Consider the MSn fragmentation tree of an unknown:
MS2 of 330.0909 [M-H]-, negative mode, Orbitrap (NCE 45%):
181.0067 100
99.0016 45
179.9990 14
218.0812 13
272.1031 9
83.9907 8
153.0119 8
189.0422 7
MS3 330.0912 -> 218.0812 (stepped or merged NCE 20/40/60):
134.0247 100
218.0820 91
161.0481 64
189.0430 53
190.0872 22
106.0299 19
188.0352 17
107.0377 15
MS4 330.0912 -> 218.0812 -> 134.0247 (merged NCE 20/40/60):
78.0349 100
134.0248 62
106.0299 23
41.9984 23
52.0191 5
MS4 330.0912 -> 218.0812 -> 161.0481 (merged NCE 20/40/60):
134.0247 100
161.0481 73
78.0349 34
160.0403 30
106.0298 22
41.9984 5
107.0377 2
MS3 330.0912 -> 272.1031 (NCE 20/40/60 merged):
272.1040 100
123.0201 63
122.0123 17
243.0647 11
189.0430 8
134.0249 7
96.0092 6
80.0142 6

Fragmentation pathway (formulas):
C16H16N3O3S- -(C4H4N2S)-> C12H12NO3- -(C5H8O)-> C7H4NO2-
C16H16N3O3S- -(C4H4N2S)-> C12H12NO3- -(C3H5O)-> C9H7NO2-
C16H16N3O3S- -(C2H2S)-> C14H14N3O3-
MolecularFormula: C16H17N3O3S
SMILES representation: C(=O)(Nc1nccs1)C1CC(=O)N(c2ccc(OCC)cc2)C1
